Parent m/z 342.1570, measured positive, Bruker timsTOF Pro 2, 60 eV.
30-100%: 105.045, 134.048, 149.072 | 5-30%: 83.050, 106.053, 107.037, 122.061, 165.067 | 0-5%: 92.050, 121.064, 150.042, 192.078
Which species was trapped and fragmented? [M+H]+
What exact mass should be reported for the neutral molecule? 341.1488
Candidate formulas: C17H19N5O3 (+2.7 ppm), C16H23NO7 (+6.7 ppm), C15H29Cl2NO3 (-8.0 ppm), C11H24ClN5O5 (+9.2 ppm); 44 CHNOPSFCl formulas within 10 ppm
Write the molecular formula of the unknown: C17H19N5O3
Annotate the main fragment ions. 149.072 C8H9N2O+, 122.061 C7H8NO+, 106.053 C6H6N2+, 105.045 C6H5N2+, 83.050 C5H7O+
Compound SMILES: COc1cc(-c2noc(C3OCCC3Cn3cccn3)n2)cnc1C
